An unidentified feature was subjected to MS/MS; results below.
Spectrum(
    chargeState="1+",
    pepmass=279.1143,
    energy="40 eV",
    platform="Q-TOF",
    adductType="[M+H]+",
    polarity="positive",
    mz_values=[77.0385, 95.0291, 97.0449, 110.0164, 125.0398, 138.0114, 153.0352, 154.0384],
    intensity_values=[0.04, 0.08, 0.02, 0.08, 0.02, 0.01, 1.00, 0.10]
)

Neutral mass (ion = [M+H]+): 279.1143 - 1.0073 = 278.1070 Da.
Formula: C14H15FN2O3, +1.3 ppm, RDBE 8 (one of 29 candidates at 10 ppm).
Proposed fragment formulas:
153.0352 C8H6FO2+, loss of C6H10N2O
110.0164 C6H3FO+, loss of C8H13N2O2
95.0291 C6H4F+, loss of C8H12N2O3
77.0385 C6H5+, loss of C8H11FN2O3; phenyl
The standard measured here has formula C14H15FN2O3 and structure COc1ccc(C(=O)N(C)Cc2cc(C)on2)c(F)c1.
